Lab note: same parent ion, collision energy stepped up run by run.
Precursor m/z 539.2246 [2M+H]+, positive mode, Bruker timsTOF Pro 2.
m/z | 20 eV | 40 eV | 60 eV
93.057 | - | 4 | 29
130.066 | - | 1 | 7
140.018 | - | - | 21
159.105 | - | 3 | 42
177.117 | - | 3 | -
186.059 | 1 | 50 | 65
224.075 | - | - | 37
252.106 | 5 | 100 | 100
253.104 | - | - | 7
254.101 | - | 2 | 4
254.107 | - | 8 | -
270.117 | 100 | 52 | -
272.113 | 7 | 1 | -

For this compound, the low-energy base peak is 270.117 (C13H20NO3S+) and the high-energy base peak is 252.106 (C13H18NO2S+).
Identify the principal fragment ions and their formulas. 270.117 C13H20NO3S+, 252.106 C13H18NO2S+, 224.075 C11H14NO2S+, 186.059 C8H12NO2S+, 159.105 C11H13N+, 93.057 C6H7N+. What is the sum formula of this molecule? C13H19NO3S. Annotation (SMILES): c1(NC2CCCC2O)ccc(S(=O)(=O)CC)cc1.
